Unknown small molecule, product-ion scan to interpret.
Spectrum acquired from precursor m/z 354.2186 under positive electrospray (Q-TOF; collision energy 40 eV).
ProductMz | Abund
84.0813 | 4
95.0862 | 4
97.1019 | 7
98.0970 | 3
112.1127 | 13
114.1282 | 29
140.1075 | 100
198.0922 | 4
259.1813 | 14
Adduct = [M+H]+
Formula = C21H27N3O2
Smiles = O=C(NCc1ccc(Cn2ccccc2=O)cc1)N1CCCCCCC1
